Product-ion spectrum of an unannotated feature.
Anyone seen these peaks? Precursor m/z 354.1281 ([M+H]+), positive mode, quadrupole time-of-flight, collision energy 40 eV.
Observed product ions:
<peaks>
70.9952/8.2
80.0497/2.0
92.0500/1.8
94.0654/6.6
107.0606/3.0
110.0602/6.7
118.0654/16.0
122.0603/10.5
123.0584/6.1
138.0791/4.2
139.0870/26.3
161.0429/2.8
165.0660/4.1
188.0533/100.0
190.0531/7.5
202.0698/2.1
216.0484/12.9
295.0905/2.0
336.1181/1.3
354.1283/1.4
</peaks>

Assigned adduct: [M+H]+. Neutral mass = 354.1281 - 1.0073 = 353.1208 Da.
Entry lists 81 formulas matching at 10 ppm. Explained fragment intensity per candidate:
C10H21FN7O2PS +2.6 ppm, 94%
C19H19N3O2S +2.9 ppm, 94%
C9H17F2N9O2S +4.0 ppm, 93%
Equal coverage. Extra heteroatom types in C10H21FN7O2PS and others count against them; C19H19N3O2S stands (+2.9 ppm, RDBE 12).
MS2 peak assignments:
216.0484 C12H10NOS+, loss of C7H10N2O
188.0533 C11H10NS+, loss of C8H10N2O2
139.0870 C7H11N2O+, loss of C12H9NOS
138.0791 C7H10N2O+, loss of C12H10NOS
122.0603 C7H8NO+, loss of C12H12N2OS
110.0602 C6H8NO+, loss of C13H12N2OS
94.0654 C6H8N+, loss of C13H12N2O2S
Formula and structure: C19H19N3O2S; COc1cc(CNC(=O)Cc2csc(-c3ccc(C)cc3)n2)ccn1
